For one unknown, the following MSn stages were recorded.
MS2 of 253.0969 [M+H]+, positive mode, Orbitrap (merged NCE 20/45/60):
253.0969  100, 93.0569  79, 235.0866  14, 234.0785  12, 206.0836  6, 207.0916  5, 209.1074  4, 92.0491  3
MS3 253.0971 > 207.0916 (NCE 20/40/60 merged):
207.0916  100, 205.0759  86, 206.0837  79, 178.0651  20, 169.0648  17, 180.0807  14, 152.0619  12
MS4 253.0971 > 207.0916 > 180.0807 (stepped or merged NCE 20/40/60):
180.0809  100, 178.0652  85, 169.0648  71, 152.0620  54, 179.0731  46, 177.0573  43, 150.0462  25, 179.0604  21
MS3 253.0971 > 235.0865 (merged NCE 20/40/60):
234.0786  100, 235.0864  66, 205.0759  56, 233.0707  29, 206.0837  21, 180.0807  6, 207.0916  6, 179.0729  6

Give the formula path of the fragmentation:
C15H13N2O2+ -(CH2O2)-> C14H11N2+ -(CHN)-> C13H10N+
C15H13N2O2+ -(H2O)-> C15H11N2O+
Give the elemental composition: C15H12N2O2. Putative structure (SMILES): O=C(O)c1cc2ccccc2n1Cc1ccncc1. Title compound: 1-[(pyridin-4-yl)methyl]-1H-indole-2-carboxylic acid.
